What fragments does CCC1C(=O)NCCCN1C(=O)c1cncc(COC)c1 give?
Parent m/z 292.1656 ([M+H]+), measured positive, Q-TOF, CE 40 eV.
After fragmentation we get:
| m/z | rel. int. | ion |
|---|---|---|
| 150.0557 | 999 | C8H8NO2+ |
| 122.0606 | 281 | C7H8NO+ |
| 207.1135 | 180 | C11H15N2O2+ |
| 90.0340 | 83 | C6H4N+ |
| 120.0447 | 76 | C7H6NO+ |
| 92.0496 | 24 | C6H6N+ |
| 98.0967 | 23 | C6H12N+ |
CCS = 169.9
